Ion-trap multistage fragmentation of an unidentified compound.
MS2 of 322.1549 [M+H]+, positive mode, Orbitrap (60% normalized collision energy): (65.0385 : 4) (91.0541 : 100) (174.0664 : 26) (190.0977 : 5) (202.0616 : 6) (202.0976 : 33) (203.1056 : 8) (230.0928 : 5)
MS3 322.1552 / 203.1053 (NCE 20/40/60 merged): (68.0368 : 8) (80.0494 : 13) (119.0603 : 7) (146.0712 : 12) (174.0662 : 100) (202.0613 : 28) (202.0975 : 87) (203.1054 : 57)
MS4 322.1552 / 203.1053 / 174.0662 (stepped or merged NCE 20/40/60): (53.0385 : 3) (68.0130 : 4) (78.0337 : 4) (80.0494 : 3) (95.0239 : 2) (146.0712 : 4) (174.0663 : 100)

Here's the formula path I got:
C19H20N3O2+, minus C8H7O gives C11H13N3O+, minus C2H5 gives C9H8N3O+
1. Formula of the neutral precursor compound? C19H19N3O2
2. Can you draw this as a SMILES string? CCn1ccnc(Nc2ccc(OCc3ccccc3)cc2)c1=O
